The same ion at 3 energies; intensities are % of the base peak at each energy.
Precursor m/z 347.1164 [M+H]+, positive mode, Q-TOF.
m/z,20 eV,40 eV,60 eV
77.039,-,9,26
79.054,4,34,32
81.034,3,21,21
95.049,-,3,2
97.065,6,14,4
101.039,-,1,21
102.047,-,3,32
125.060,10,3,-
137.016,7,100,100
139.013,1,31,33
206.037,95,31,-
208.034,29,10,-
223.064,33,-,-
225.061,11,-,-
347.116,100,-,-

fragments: 223.064 C11H12ClN2O+; 206.037 C11H9ClNO+; 97.065 C6H9O+; 81.034 C5H5O+; 79.054 C6H7+; 77.039 C6H5+
formula: C18H19ClN2O3
smiles: Cc1nc(CNC(=O)C2CC3CCC2O3)oc1-c1ccc(Cl)cc1
